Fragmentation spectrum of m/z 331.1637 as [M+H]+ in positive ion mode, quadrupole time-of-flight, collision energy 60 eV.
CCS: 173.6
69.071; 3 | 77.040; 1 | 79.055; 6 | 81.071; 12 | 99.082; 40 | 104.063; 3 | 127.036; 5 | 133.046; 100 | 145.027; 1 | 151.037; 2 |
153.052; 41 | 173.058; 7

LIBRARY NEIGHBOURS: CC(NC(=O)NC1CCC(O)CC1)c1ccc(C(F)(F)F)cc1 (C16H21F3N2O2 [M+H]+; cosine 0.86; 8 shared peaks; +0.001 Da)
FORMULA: C16H21F3N2O2
PRECURSOR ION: C16H22F3N2O2+
RDBE: 6
SMILES: CC(NC(=O)NCC1CCOCC1)c1ccc(C(F)(F)F)cc1
